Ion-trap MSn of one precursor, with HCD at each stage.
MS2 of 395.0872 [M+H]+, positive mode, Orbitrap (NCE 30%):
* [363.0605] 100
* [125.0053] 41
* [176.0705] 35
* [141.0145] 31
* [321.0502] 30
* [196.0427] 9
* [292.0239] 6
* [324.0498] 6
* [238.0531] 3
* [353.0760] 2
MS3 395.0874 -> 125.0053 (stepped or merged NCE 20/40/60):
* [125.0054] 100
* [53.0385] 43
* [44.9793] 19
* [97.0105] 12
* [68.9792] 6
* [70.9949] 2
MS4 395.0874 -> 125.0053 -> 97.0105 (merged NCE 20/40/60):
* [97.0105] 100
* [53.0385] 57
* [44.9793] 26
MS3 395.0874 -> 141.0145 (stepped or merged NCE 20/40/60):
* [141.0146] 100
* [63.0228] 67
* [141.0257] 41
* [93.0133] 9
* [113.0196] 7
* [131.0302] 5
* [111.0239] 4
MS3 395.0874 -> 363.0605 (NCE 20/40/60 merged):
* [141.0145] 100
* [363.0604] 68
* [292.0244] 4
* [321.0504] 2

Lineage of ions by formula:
C18H17F2N2O4S+ -(C12H12F2N2O3)-> C6H5OS+ -(CO)-> C5H5S+
C18H17F2N2O4S+ -(C11H14N2O3S)-> C7H3F2O+
C18H17F2N2O4S+ -(CH4O)-> C17H13F2N2O3S+
Q: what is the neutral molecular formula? C18H16F2N2O4S. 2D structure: COC(=O)c1c(NC(=O)c2c(F)cccc2F)sc2c1CCN(C(C)=O)C2.
